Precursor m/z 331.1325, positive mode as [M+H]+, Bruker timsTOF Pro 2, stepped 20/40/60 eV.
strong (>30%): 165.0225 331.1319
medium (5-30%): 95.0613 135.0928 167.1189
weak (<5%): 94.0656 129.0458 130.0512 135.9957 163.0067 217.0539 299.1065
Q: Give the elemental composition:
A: C17H19ClN4O
Q: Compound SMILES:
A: COCC1CN(c2ccc(C#N)c(Cl)c2)CC1c1cnn(C)c1
Q: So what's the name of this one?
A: 2-chloro-4-[(3S,4R)-3-(methoxymethyl)-4-(1-methyl-1H-pyrazol-4-yl)pyrrolidin-1-yl]benzonitrile
